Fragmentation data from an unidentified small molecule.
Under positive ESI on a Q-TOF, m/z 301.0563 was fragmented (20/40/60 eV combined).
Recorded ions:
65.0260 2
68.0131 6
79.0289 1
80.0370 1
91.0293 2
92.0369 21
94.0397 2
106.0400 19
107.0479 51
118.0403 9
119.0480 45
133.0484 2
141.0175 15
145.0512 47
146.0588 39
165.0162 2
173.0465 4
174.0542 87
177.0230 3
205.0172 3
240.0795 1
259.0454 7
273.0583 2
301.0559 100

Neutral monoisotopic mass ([M+H]+): 301.0563 - 1.0073 = 300.0490 Da
Filtering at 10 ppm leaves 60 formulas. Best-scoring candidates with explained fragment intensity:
C11H10F2N4O2S -0.8 ppm, 99%
C8H9ClN8O3 +1.4 ppm, 99%
C13H8N4O5 -1.5 ppm, 99%
C14H9FN4OS +3.0 ppm, 100%
C11H7F3N4O3 +6.7 ppm, 100%
Fragment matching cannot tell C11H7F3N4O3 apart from C14H9FN4OS; the correct formula is C14H9FN4OS (+3.0 ppm, RDBE 12).
Annotated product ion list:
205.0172 C8H5N4OS+, loss of C6H5F
174.0542 C8H6N4O+, loss of C6H4FS
173.0465 C8H5N4O+, loss of C6H5FS
145.0512 C7H5N4+, loss of C7H5FOS
141.0175 C7H6FS+, loss of C7H4N4O
118.0403 C6H4N3+, loss of C8H6FNOS
106.0400 C5H4N3+, loss of C9H6FNOS
Interpreted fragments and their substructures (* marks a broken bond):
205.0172 *SCc1cc(O)n2ncc(C#N)c2n1
174.0542 *Cc1cc(O)n2ncc(C#N)c2n1
173.0465 *Cc1cc(O)n2ncc(C#N)c2n1
145.0512 *c1cc(*)n2ncc(C#N)c2n1
Final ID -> c1(C#N)cnn2c(O)cc(CSc3ccccc3F)nc12 | C14H9FN4OS
